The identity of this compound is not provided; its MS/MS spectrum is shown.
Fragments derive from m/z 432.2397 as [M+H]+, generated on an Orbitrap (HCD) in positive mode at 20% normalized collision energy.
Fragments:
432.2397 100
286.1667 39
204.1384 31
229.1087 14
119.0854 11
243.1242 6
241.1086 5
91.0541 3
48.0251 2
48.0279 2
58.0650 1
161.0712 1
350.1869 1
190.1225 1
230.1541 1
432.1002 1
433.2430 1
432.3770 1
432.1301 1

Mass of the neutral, [M+H]+ basis: 432.2397 - 1.0073 = 431.2324 Da
formula_candidates=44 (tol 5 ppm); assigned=C25H29N5O2; error=+0.7 ppm; rdbe=14
Fragment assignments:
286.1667 C15H20N5O+, loss of C10H10O
243.1242 C13H15N4O+, loss of C12H15NO
241.1086 C13H13N4O+, loss of C12H17NO
229.1087 C12H13N4O+, loss of C13H17NO
204.1384 C13H18NO+, loss of C12H12N4O
119.0854 C9H11+, loss of C16H19N5O2
Fragment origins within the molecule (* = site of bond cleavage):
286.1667 *N1CCCN(c2ncccc2-c2nc(C3CC3)no2)CC1
119.0854 *C(CC)c1ccccc1
So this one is 1-{4-[3-(3-CYCLOPROPYL-1,2,4-OXADIAZOL-5-YL)PYRIDIN-2-YL]-1,4-DIAZEPAN-1-YL}-2-PHENYLBUTAN-1-ONE, C25H29N5O2, with SMILES CCC(C(=O)N1CCCN(c2ncccc2-c2nc(C3CC3)no2)CC1)c1ccccc1.
